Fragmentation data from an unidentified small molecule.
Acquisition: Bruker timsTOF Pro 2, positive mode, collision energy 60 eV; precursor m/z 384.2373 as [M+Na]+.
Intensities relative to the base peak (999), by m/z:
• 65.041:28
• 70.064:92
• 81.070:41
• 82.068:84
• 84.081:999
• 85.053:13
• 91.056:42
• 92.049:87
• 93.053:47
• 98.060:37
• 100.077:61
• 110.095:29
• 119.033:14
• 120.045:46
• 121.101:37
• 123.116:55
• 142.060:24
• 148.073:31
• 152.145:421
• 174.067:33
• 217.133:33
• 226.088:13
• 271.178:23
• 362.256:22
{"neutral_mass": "361.2478", "precursor_ion": "C19H31N5NaO2+", "fragments": "152.145 C10H18N+, 123.116 C9H15+, 120.045 C7H6NO+, 100.077 C5H10NO+, 92.049 C6H6N+, 91.056 C7H7+, 84.081 C5H10N+, 70.064 C4H8N+", "diagnostic_ions": "70.064 = pyrrolinium (proline/pyrrolidine immonium)", "formula": "C19H31N5O2", "rdbe": "7", "groups": "amide; tertiary amine; aniline nitrogen; pyrrolidine", "smiles": "CN(C)c1noc(CN2CCCC2C(=O)N2CCCC2C2CCCC2)n1"}
